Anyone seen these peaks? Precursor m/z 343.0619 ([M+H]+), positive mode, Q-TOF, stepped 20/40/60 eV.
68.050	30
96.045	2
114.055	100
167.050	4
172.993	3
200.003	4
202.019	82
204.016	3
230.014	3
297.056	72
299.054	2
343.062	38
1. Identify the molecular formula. C15H16Cl2N2O3
2. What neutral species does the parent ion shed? CH2O2 (formic acid (or H2O + CO)) to 297.056
3. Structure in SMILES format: O=C(O)C1CCC(C(=O)N2CCc3ccc(Cl)c(Cl)c3C2)N1
